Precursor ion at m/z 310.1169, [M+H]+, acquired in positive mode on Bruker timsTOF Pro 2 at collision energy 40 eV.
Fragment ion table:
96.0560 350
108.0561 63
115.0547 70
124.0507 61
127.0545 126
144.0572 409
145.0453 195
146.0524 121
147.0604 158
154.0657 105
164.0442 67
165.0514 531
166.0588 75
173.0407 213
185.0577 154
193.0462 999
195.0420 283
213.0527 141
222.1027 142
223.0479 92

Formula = C15H14F3N3O
Smiles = c1(C2CC2C(=O)Nc2cnn(C)c2)ccccc1C(F)(F)F
